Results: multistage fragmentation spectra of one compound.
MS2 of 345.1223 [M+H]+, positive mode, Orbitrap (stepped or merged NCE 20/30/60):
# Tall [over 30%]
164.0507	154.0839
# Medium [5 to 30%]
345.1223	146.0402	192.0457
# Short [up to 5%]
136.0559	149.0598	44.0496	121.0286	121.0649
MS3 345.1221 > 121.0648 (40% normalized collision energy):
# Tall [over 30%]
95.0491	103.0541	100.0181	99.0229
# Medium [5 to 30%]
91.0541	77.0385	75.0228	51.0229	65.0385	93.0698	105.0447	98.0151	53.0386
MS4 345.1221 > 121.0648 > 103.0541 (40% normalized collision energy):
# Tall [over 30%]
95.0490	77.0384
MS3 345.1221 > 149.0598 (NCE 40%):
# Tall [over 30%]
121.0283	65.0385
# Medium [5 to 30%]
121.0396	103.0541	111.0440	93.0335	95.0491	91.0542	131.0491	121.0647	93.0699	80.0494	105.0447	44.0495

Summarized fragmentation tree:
C16H17F4N2O2+ -(C8H8F4N2O)-> C8H9O+ -(H2O)-> C8H7+
C16H17F4N2O2+ -(C7H8F4N2)-> C9H9O2+
formula: C16H16F4N2O2
smiles: C(=O)(CC1C(=O)Nc2ccc(F)cc21)N1CCCC(C(F)(F)F)C1
